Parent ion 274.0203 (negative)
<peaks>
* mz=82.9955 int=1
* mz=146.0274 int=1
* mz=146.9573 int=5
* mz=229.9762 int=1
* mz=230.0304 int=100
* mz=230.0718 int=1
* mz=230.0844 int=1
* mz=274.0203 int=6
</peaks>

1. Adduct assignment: [M-H]-
2. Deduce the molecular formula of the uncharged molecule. C10H13NO4S2
3. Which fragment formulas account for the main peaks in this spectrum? 230.0304 C9H12NO2S2-; 146.9573 C4H3O2S2-
4. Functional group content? carboxylic acid, sulfonamide, piperidine, thiophene
5. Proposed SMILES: O=S(=O)(c1csc(C(=O)O)c1)N1CCCCC1
6. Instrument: Orbitrap ID-X
7. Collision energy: 20% (normalized)
